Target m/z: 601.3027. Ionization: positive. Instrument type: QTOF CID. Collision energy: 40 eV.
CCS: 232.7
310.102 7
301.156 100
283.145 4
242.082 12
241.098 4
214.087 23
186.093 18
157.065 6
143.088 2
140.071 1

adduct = [2M+H]+
neutral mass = 300.1474
formula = C17H20N2O3
smiles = CCCNC(=O)CN1C(=O)CC2(CCc3ccccc32)C1=O
